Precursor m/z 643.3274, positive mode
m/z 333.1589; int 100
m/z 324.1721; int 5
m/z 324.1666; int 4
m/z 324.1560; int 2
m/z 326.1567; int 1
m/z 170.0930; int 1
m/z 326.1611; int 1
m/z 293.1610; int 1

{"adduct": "[2M+Na]+", "neutral_mass": "310.1693", "formula": "C16H23FN2O3", "instrument": "Bruker timsTOF Pro 2", "collision_energy": "40 eV", "ccs": "241.5"}
